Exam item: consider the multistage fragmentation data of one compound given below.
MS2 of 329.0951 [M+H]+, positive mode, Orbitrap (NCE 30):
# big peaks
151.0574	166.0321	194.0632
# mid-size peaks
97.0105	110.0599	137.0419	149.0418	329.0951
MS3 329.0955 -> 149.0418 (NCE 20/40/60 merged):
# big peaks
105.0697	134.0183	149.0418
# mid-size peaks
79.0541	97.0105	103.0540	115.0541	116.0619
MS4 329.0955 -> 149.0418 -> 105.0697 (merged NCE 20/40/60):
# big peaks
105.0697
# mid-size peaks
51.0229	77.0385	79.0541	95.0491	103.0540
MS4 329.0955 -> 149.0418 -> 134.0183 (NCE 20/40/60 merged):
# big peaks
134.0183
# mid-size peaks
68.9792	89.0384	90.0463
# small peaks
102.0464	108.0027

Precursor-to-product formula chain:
C17H17N2O3S+ -(C8H8N2O3)-> C9H9S+ -(CS)-> C8H9+
C17H17N2O3S+ -(C8H8N2O3)-> C9H9S+ -(CH3)-> C8H6S+
Formula	C17H16N2O3S
Smiles	O=C(c1cc(-c2ccco2)on1)N1CCC(c2cccs2)CC1
